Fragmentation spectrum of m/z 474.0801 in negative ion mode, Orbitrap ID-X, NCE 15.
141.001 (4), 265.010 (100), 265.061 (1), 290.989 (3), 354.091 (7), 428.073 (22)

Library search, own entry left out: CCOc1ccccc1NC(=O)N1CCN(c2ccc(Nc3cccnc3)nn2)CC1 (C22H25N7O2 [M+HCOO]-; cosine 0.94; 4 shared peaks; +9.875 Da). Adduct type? [M+HCOO]-. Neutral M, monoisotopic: 429.0817. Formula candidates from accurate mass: C20H19N3O4S2 (+0.5 ppm), C17H15ClF3N5O3 (+0.8 ppm), C26H9F2N5 (-1.6 ppm), C15H11F4N7O4 (+2.4 ppm), C22H20ClNO4S (+4.1 ppm); 133 CHNOPSFCl formulas within 5 ppm. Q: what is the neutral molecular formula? C20H19N3O4S2. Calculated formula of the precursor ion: C21H20N3O6S2-. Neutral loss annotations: CH2O2 (formic acid from the adduct) to 428.073. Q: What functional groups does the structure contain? amide; sulfone; thioether; benzene ring. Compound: 2-{[6-(BENZENESULFONYL)PYRIDAZIN-3-YL]SULFANYL}-N-(4-ETHOXYPHENYL)ACETAMIDE. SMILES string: CCOc1ccc(NC(=O)CSc2ccc(S(=O)(=O)c3ccccc3)nn2)cc1.
